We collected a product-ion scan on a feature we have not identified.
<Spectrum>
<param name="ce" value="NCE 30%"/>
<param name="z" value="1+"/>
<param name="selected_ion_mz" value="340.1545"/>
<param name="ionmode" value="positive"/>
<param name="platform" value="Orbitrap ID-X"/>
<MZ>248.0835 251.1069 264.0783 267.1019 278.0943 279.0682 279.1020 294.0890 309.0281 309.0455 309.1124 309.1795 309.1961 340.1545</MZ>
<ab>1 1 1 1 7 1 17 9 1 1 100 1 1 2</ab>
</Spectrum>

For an [M+H]+ ion, the uncharged species has mass 340.1545 - 1.0073 = 339.1472 Da.
Within 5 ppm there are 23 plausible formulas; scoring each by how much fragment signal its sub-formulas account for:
C11H23FN5O4P +0.2 ppm, 98%
C12H23ClFN5O3 -0.4 ppm, 96%
C20H21NO4 +0.5 ppm, 98%
C12H22F5NO4 +1.0 ppm, 98%
C10H19F2N7O4 +1.7 ppm, 98%
Parsimony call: C20H21NO4 (+0.5 ppm, RDBE 11) beats C12H22F5NO4, which covers the fragments equally but needs more heteroatom kinds.
Subformula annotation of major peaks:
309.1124 C19H17O4+, loss of methylamine (CH5N)
294.0890 C18H14O4+, loss of C2H8N
279.1020 C18H15O3+, loss of C2H7NO
278.0943 C18H14O3+, loss of C2H8NO
Possible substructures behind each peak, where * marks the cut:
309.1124 *CCc1cc2c(c3c1C(*)Cc1c-3ccc(OC)c1OC)OCO2
294.0890 *Cc1cc2c(c3c1C(*)Cc1c-3ccc(OC)c1OC)OCO2
The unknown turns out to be Crebanine; its formula is C20H21NO4 and its SMILES is COc1ccc2c(c1OC)CC1c3c(cc4c(c3-2)OCO4)CCN1C.
Q: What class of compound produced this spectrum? Alkaloids and derivatives / Aporphines
Reported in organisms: Stephania venosa, Stephania bancroftii and others
